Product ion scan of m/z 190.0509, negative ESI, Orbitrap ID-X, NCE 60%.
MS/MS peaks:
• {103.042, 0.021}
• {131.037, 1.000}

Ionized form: [M-H]-
Possible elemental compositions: C10H9NO3 (-0.3 ppm), C8H11F2NS (+0.8 ppm), C5H10ClN5O (+4.1 ppm)
Formula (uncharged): C10H9NO3
Propose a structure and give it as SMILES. c1(C(=O)O)c[nH]c2ccc(OC)cc12
